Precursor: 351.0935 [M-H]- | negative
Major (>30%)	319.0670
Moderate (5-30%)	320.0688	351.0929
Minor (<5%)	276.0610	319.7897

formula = C15H17FN4O3S
fragments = 319.0670 C14H12FN4O2S-, 276.0610 C13H11FN3OS-
neutral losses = CH4O (methanol) to 319.0670
rdbe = 9
smiles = n1nc(NC(=O)C(C)(C)NC(=O)OC)sc1Cc1cccc(F)c1
instrument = Bruker timsTOF Pro 2
collision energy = 20 eV
ccs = 190.1
